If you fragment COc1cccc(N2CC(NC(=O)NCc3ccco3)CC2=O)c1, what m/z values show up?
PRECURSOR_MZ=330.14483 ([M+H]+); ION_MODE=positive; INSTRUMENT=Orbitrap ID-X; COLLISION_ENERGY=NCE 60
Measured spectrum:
53.03850, int 8 [C4H5+]; 81.03333, int 59 [C5H5O+]; 108.05692, int 2 [C7H8O+]; 119.07285, int 4 [C8H9N+]; 123.04391, int 4; 130.06506, int 13 [C9H8N+]; 131.07283, int 15 [C9H9N+]; 133.05220, int 4 [C8H7NO+]; 134.05991, int 11 [C8H8NO+]; 145.06471, int 2 [C10H9O+]; 146.05995, int 5 [C9H8NO+]; 147.06776, int 31 [C9H9NO+]; 148.07558, int 11 [C9H10NO+]; 160.07576, int 6 [C10H10NO+]; 162.05640, int 2; 162.09126, int 100 [C10H12NO+]; 175.06305, int 4 [C10H9NO2+]; 190.08624, int 87 [C11H12NO2+]; 191.08165, int 3 [C10H11N2O2+]; 233.09216, int 4 [C12H13N2O3+]
